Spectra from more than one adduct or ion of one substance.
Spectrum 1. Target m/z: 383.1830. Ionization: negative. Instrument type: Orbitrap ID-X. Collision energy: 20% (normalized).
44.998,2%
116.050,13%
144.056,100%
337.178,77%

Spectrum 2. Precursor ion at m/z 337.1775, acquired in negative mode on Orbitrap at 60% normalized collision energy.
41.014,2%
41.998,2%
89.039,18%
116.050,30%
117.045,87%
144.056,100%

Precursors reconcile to 338.1848 from 383.1830 as [M+HCOO]-; 338.1848 from 337.1775 as [M-H]-.
Formula: C18H22N6O
Fragments: from the [M-H]- precursor, 144.056 C8H6N3-, 117.045 C7H5N2-
Smiles: CC(C)c1cc(C(=O)NCCn2cc(-c3ccccc3)nn2)n(C)n1
